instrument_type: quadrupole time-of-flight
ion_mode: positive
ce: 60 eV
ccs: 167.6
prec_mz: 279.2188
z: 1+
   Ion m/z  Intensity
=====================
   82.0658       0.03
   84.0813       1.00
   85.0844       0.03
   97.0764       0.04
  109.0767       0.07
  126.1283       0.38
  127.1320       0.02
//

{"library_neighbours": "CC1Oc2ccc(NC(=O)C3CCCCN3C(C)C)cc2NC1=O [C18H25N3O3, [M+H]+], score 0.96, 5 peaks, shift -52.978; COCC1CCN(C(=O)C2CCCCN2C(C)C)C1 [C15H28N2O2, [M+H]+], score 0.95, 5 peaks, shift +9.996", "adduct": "[M+H]+", "formula": "C15H26N4O", "rdbe": "5", "groups": "amide; tertiary amine; piperidine; imidazole", "smiles": "CC(C)N1CCCCC1C(=O)NCCc1nccn1C"}
